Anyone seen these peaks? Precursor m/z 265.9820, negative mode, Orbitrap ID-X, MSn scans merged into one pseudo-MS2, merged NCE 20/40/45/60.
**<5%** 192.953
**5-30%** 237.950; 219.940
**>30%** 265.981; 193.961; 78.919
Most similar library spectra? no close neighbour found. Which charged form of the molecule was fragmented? [M-H]-. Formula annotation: C11H10BrNO2. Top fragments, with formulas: 237.950 C9H5BrNO2-, 219.940 C9H3BrNO-, 193.961 C8H5BrN-, 78.919 Br-. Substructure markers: 78.919 = bromide. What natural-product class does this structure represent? Alkaloids; Tryptophan alkaloids. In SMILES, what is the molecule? CCOC(=O)c1c[nH]c2cc(Br)ccc12. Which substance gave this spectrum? ethyl 6-bromo-1H-indole-3-carboxylate. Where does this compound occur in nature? Iotrochota purpurea.
